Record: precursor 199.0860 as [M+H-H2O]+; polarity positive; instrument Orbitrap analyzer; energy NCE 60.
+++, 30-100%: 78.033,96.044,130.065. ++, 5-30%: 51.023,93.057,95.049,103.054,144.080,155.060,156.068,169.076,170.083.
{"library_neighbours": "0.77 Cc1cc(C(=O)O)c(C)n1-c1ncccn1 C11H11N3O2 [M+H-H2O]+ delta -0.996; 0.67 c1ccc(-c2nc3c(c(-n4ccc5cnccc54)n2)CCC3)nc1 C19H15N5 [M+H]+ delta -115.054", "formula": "C12H12N2O2", "smiles": "c1(C)c(C(=O)O)cc(C)n1-c1ccccn1"}
